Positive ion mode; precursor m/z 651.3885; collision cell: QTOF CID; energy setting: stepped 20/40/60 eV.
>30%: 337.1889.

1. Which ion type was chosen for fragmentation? [2M+Na]+
2. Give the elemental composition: C19H26N2O2
3. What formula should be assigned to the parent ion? C38H52N4NaO4+
4. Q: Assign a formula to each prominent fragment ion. 337.1889 C19H26N2NaO2+
